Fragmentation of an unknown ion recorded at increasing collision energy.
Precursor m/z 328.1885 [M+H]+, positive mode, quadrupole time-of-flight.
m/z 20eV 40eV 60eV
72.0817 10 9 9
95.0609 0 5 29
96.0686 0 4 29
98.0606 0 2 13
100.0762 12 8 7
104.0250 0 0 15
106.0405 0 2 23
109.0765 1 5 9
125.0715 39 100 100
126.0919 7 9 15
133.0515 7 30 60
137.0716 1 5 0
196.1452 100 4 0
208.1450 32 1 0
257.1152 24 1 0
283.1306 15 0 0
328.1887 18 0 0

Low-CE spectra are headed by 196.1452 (C10H18N3O+); high-CE spectra are headed by 125.0715 (C6H9N2O+).
{"formula": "C16H21N7O", "smiles": "CCN1CCOC(CNc2nccc(C#N)n2)C1c1ccnn1C"}
